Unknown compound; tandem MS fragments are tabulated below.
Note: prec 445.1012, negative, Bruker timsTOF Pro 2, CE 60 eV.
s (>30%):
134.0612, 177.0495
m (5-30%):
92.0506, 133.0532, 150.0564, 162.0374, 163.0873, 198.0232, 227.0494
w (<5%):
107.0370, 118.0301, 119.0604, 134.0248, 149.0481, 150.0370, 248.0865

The [M-H]- assignment implies a neutral mass of 445.1012 + 1.0073 = 446.1085 Da.
formula_candidates=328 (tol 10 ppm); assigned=C20H22N4O4S2; error=+0.5 ppm; rdbe=12
Working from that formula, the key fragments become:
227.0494 C9H11N2O3S-, loss of C11H10N2OS
198.0232 C8H8NO3S-, loss of C12H13N3OS
177.0495 C9H9N2S-, loss of C11H12N2O4S
162.0374 C9H8NS-, loss of C11H13N3O4S
134.0612 C8H8NO-, loss of C12H13N3O3S2
92.0506 C6H6N-, loss of C14H15N3O4S2
Rough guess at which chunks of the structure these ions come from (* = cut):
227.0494 *N(C)S(=O)(=O)c1ccc(NC(C)=O)cc1
198.0232 *S(=O)(=O)c1ccc(NC(C)=O)cc1
177.0495 *Nc1nc2c(C)cc(C)cc2s1
162.0374 *c1nc2c(C)cc(C)cc2s1
Structure: CC(=O)Nc1ccc(S(=O)(=O)N(C)CC(=O)Nc2nc3c(C)cc(C)cc3s2)cc1 (C20H22N4O4S2).
